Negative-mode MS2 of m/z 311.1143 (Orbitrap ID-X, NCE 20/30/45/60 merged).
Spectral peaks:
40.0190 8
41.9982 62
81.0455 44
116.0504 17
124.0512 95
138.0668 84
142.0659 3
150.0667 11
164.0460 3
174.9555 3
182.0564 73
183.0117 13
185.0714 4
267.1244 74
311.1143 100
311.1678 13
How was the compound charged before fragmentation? [M-H]-. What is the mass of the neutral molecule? 312.1222. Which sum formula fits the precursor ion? C16H15N4O3-. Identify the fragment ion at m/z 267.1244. C15H15N4O-. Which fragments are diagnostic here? 41.9982 = cyanate. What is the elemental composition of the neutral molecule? C16H16N4O3. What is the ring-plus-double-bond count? 11. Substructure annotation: carboxylic acid; amide; benzene ring; indole; pyrazole. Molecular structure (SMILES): Cc1cc(C(=O)NC(Cc2c[nH]c3ccccc23)C(=O)O)n[nH]1.
